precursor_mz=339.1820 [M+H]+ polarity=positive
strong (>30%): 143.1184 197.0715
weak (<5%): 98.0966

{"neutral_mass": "338.1743", "candidate_formulas": "C16H31FO2S2 (-0.7 ppm), C19H22N4O2 (+1.3 ppm), C13H24F2N4O4 (-5.4 ppm); 39 CHNOPSFCl formulas within 10 ppm", "formula": "C19H22N4O2", "fragments": "197.0715 C12H9N2O+, 143.1184 C7H15N2O+", "rdbe": "11", "smiles": "CCN1CCCC(NC(=O)Nc2ccnc(-c3ccccc3)c2)C1=O", "instrument": "Bruker timsTOF Pro 2", "collision_energy": "20 eV", "ccs": "187.8"}
